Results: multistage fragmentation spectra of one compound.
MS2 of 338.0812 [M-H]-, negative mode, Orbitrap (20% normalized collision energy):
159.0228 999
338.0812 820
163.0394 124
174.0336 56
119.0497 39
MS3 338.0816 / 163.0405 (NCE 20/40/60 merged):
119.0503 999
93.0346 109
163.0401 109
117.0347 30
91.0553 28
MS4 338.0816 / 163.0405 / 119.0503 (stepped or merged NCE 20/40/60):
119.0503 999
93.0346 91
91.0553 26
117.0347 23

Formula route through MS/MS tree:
C14H16N3O5S-, minus C5H9N3O2S gives C9H7O3-, minus CO2 gives C8H7O-
- Provide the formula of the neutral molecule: C14H17N3O5S
- Report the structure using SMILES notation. Cc1c(S(=O)(=O)NC(Cc2ccc(O)cc2)C(=O)O)cnn1C
